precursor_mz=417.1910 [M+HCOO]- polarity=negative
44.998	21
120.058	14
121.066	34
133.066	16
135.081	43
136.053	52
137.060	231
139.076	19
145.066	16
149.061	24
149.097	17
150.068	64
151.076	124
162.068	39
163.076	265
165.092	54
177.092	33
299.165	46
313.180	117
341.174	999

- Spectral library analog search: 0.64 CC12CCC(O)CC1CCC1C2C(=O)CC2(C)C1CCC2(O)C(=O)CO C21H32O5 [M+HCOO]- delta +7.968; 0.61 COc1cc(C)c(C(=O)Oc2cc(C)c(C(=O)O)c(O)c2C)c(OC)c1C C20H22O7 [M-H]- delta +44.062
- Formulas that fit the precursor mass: C12H26F2N6O5 (-1.3 ppm), C16H21FN10 (-1.8 ppm), C22H28O5 (-2.4 ppm), C13H30FN4O5P (-2.7 ppm); 34 CHNOPSFCl formulas within 5 ppm
- Give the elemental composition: C22H28O5
- Which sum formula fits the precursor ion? C23H29O7-
- Proposed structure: CC1CC2C3CCC4=CC(=O)C=CC4(C)C3C(=O)CC2(C)C1(O)C(=O)CO
- What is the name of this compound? meprednisone
- Instrument: Orbitrap ID-X
- Collision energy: merged NCE 15/20/60
